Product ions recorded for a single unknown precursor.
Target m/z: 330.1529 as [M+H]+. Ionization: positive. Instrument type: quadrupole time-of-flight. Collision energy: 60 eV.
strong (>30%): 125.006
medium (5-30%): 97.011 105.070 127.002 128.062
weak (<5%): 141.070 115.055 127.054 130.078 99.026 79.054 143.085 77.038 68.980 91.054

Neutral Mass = 329.1449
Precursor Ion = C19H24NO2S+
Fragments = 128.062 C10H8+; 125.006 C6H5OS+; 105.070 C8H9+; 97.011 C5H5S+
Formula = C19H23NO2S
Rdbe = 9
Groups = amide, benzene ring, thiophene
Smiles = Cc1ccccc1C1(CNC(=O)c2sccc2C)CCOCC1
